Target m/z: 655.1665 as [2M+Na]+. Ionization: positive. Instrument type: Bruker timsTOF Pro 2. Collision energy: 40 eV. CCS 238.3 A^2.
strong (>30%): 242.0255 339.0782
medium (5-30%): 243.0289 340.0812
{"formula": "C16H16N2O3S"}
